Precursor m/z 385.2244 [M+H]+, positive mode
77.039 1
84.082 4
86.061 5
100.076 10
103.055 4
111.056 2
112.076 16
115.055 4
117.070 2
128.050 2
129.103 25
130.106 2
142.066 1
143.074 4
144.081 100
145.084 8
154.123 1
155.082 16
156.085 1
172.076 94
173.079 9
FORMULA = C21H28N4O3
FRAGMENTS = 172.076 C11H10NO+, 144.081 C10H10N+, 129.103 C6H13N2O+
SMILES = CC1CC(N2CCOCC2)CN1C(=O)NCc1cc2ccccc2n(C)c1=O
INSTRUMENT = Bruker timsTOF Pro 2
COLLISION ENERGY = 60 eV
CCS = 200.2
